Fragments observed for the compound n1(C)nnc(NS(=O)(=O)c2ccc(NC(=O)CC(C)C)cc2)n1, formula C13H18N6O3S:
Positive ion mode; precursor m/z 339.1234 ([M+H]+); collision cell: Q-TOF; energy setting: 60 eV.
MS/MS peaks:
- 65.0392=8 (C5H5+)
- 66.0474=3 (C5H6+)
- 77.0396=5 (C6H5+)
- 80.0501=16 (C5H6N+)
- 91.0551=4
- 92.0507=64 (C6H6N+)
- 93.0579=100 (C6H7N+)
- 105.0583=3 (C7H7N+)
- 106.0659=3 (C7H8N+)
- 108.0449=74
- 112.0217=4 (C5H6NS+)
- 118.0654=5 (C8H8N+)
- 123.0144=3
- 132.0810=4 (C9H10N+)
- 133.0528=6
- 134.0603=5 (C8H8NO+)
- 140.0168=43 (C6H6NOS+)
- 146.0606=4
- 161.0842=4
- 177.1152=4
